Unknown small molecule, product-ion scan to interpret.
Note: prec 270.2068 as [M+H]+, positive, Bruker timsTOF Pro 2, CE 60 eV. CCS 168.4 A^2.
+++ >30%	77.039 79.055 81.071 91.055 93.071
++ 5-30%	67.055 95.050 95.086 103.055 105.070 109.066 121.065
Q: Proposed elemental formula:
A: C15H27NO3
Q: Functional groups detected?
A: amide, alcohol, methoxy
Q: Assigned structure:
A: COCC(O)CN(C)C(=O)C1C(C=C(C)C)C1(C)C
